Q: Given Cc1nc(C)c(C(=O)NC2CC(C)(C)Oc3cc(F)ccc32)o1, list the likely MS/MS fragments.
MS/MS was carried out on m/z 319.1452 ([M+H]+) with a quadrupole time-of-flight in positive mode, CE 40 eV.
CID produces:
+++ (> 30 %): 141.0665 98.0605 [C5H8NO+] | ++ (5–30 %): 124.0396 [C6H6NO2+] 179.0872 [C11H12FO+] | + (≤ 5 %): 70.0654 [C4H8N+] 96.0447 [C5H6NO+]
